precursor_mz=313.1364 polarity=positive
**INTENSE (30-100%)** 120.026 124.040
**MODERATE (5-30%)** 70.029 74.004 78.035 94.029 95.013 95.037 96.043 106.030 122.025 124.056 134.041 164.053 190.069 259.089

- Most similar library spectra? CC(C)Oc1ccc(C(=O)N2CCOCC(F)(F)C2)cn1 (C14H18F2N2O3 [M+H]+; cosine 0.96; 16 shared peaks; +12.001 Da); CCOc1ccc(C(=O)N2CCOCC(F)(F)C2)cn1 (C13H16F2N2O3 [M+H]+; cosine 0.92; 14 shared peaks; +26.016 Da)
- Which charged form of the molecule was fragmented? [M+H]+
- Formula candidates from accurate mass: C10H16N8O4 (-1.0 ppm), C15H18F2N2O3 (+1.8 ppm), C10H19ClF2N6O (+4.6 ppm), C9H19F2N6O2P (+5.1 ppm), C13H17F5N2O (+9.7 ppm); 40 CHNOPSFCl formulas within 10 ppm
- Which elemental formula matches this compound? C15H18F2N2O3
- Proposed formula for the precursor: C15H19F2N2O3+
- Peak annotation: 164.053 C6H8F2NO2+, 134.041 C5H6F2NO+, 120.026 C4H4F2NO+, 95.037 C5H5NO+, 94.029 C5H4NO+
- RDBE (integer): 7
- What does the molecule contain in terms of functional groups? amide; pyridine
- Deduced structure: O=C(c1ccc(OCC2CC2)nc1)N1CCOCC(F)(F)C1
- Instrument: Bruker timsTOF Pro 2
- Which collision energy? 60 eV
- Collision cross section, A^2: 173.1
